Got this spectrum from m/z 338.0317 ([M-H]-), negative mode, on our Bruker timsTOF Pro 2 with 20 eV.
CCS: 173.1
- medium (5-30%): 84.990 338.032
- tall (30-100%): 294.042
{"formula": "C12H12F3NO5S", "fragments": "294.042 C11H11F3NO3S-, 84.990 CF3O-", "neutral_losses": "CO2 (carbon dioxide) to 294.042", "smiles": "O=C(O)C1CCN(S(=O)(=O)c2ccccc2OC(F)(F)F)C1", "name": "1-[2-(trifluoromethoxy)benzenesulfonyl]pyrrolidine-3-carboxylic acid"}
